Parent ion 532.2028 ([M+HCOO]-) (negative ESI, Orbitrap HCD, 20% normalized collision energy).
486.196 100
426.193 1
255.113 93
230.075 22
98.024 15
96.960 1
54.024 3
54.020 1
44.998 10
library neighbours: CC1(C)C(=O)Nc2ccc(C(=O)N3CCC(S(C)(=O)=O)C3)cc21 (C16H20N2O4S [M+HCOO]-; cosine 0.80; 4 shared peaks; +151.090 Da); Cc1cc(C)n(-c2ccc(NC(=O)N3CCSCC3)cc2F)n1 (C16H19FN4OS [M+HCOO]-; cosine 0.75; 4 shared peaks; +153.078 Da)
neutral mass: 487.2042
formula: C27H29N5O2S
fragments: 486.196 C27H28N5O2S-, 230.075 C12H12N3S-, 98.024 C4H4NO2-
rdbe: 16
groups: amide; thioether; benzene ring; indole; pyrazole
smiles: Cc1ccc2[nH]cc(CCNC(=O)CCC(=O)N3CCSc4c3c(C)nn4-c3ccccc3)c2c1
